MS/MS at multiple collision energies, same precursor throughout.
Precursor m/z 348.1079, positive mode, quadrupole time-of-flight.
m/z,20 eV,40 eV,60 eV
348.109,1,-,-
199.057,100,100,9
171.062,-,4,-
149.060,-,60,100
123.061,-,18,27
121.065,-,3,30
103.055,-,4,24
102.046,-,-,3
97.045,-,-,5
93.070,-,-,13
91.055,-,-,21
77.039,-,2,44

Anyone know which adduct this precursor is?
[M+H]+
Main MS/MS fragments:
199.057 C10H9F2O2+, 123.061 C8H8F+, 121.065 C8H9O+, 103.055 C8H7+, 93.070 C7H9+, 91.055 C7H7+, 77.039 C6H5+
Formula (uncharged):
C15H19F2NO4S
Structure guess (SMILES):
Cc1cc(C(=O)N2CCS(=O)(=O)C(C)C2)cc(C)c1OC(F)F
